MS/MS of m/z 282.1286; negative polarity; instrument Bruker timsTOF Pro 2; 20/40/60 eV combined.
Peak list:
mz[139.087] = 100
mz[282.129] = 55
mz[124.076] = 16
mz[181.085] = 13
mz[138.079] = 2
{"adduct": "[M-H]-", "candidate_formulas": "C13H21N3O2S (+1.5 ppm), C12H23ClFNO3 (+2.9 ppm), C18H18FNO (-4.8 ppm); 20 CHNOPSFCl formulas within 10 ppm", "formula": "C13H21N3O2S", "precursor_ion": "C13H20N3O2S-", "smiles": "CSC1(CNC(=O)Nc2cc(C(C)(C)C)on2)CC1"}
